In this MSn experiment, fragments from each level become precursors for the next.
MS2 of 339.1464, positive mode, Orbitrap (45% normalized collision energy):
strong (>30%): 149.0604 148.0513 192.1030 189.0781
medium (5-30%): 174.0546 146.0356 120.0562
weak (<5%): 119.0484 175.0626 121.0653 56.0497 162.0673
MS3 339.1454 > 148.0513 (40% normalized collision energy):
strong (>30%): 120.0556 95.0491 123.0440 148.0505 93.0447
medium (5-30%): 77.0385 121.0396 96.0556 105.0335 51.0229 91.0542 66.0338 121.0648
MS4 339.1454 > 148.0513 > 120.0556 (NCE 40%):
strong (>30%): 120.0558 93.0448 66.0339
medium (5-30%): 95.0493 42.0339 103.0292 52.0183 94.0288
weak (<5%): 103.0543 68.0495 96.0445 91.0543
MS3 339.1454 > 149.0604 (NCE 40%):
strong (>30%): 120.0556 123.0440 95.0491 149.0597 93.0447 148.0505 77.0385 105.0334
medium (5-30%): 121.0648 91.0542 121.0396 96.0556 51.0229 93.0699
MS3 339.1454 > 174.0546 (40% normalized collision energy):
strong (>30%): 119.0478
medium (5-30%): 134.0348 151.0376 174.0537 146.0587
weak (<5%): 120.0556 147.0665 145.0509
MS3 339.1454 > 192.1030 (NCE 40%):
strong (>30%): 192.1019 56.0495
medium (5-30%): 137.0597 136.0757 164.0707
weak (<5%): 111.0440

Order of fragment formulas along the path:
C18H19N4O3+ -(C11H13NO2)-> C7H6N3O+ -(CO)-> C6H6N3+
C18H19N4O3+ -(C9H10N4O)-> C9H9O2+
C18H19N4O3+ -(C8H11N3O)-> C10H8NO2+
C18H19N4O3+ -(C7H5N3O)-> C11H14NO2+
adduct: [M+H]+
formula: C18H18N4O3
smiles: CCN(Cc1ccc2c(c1)OCCO2)C(=O)c1cnc2nc[nH]c2c1
